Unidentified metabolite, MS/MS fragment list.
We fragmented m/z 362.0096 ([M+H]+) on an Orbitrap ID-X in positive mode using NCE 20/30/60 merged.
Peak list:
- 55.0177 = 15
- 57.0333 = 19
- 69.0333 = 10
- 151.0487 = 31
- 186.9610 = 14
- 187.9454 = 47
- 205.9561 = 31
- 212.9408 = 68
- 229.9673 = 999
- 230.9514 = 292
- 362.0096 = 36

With [M+H]+ as the ion type, we get M = 362.0096 - 1.0073 = 361.0023.
Elemental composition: C10H12BrN5O5, +0.4 ppm, RDBE 7.
Main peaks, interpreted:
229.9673 C5H5BrN5O+, loss of an anhydropentose (C5H8O4)
212.9408 C5H2BrN4O+, loss of C5H11NO4
151.0487 C5H5N5O+, loss of C5H8BrO4
Name: 8-Bromoguanosine; Formula: C10H12BrN5O5; SMILES: Nc1nc(=O)c2nc(Br)n(C3OC(CO)C(O)C3O)c2[nH]1
What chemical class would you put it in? Nucleosides, nucleotides, and analogues / Purine nucleosides
